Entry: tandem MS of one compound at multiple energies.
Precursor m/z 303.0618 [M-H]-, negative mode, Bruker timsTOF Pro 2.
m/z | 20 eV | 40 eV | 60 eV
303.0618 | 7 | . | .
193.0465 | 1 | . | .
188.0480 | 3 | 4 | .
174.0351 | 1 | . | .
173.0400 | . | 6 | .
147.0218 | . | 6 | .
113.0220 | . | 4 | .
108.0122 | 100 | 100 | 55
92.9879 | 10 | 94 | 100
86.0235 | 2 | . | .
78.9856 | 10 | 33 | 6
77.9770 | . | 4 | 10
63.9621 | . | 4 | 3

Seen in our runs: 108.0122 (C2H6NO2S-) tops the low-energy scan, 92.9879 (CH3NO2S-) tops the high-energy scan.
fragments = 108.0122 C2H6NO2S-; 92.9879 CH3NO2S-; 78.9856 CH3O2S-
formula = C12H14F2N2O3S
smiles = O=S(=O)(CC(=O)NC1CC1c1cccc(F)c1F)NC
